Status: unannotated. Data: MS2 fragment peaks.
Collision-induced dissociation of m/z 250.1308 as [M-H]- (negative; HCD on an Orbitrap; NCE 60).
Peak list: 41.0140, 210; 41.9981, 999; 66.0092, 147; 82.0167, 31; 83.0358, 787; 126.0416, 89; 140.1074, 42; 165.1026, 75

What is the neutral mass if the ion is [M-H]-? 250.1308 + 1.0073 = 251.1381 Da.
Neutral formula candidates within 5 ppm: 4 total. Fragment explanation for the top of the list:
C11H17N5O2 -0.6 ppm, 100%
C11H25NOS2 +1.3 ppm, 46%
C6H18ClN9 +2.8 ppm, 44%
m/z 83.0358 unexplained by C11H25NOS2; explained by C11H17N5O2 as C2H3N4-.
Looks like C11H17N5O2 is the answer: fragments fit, -0.6 ppm, RDBE 6.
My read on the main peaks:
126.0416 C3H4N5O-, loss of C8H12O
83.0358 C2H3N4-, loss of C9H13NO2
66.0092 C2N3-, loss of C9H16N2O2
41.9981 CNO-, loss of C10H16N4O; cyanate
Structural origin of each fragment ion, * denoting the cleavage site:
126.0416 *Nc1n[nH]nc1C(N)=O
83.0358 *Nc1n[nH]nc1*
66.0092 *c1n[nH]nc1*
Best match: NC(=O)c1n[nH]nc1NC(=O)CCC1CCCC1 [C11H17N5O2]
